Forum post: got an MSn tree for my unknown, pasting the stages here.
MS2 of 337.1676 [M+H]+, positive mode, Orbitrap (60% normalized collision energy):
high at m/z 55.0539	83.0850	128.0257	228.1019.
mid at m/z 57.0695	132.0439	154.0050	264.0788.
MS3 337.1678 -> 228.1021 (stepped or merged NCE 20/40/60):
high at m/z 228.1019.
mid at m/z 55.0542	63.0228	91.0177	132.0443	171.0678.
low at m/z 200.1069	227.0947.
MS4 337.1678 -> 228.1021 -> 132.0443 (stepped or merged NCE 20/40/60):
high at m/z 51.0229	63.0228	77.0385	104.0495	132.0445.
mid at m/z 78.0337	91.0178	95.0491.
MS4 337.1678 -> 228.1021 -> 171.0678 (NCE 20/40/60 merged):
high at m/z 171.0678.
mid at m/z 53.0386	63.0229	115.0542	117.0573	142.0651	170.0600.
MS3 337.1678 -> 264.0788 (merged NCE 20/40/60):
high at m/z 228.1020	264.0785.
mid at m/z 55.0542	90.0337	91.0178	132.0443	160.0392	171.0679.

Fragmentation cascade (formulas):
C18H26ClN2O2+ -(C4H12ClN)-> C14H14NO2+ -(C6H8O)-> C8H6NO+
C18H26ClN2O2+ -(C4H12ClN)-> C14H14NO2+ -(C3H5O)-> C11H9NO+
C18H26ClN2O2+ -(C4H11N)-> C14H15ClNO2+
{"formula": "C18H25ClN2O2", "smiles": "CC(C)CNC(=O)c1ccc(Cl)c(NC(=O)CC2CCCC2)c1"}
